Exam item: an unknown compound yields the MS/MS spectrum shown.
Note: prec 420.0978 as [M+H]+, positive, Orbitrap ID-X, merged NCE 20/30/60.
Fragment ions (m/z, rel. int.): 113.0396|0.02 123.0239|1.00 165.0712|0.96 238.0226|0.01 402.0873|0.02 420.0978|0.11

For [M+H]+ the neutral molecule weighs 420.0978 - 1.0073 = 419.0905.
Elemental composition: C21H23BrFNO2, +2.2 ppm, RDBE 10.
Fragment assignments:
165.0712 C10H10FO+, loss of C11H14BrNO
123.0239 C7H4FO+, loss of C14H20BrNO
Fragment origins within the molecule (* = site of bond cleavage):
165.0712 *CCCC(=O)c1ccc(F)cc1
123.0239 *C(=O)c1ccc(F)cc1
Record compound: bromperidol [C21H23BrFNO2] O=C(CCCN1CCC(O)(c2ccc(Br)cc2)CC1)c1ccc(F)cc1
Classification: Organooxygen compounds / Carbonyl compounds
